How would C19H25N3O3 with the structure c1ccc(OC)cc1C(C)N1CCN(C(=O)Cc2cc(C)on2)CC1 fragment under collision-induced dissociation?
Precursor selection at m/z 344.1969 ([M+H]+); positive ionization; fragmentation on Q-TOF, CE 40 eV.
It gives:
135.0813 <999> <C9H11O+>
124.0401 <279> <C6H6NO2+>
120.0577 <72>
105.0706 <337> <C8H9+>
103.0549 <88> <C8H7+>
96.0450 <70> <C5H6NO+>
87.0920 <429> <C4H11N2+>
79.0546 <81> <C6H7+>
Collision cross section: 179.6
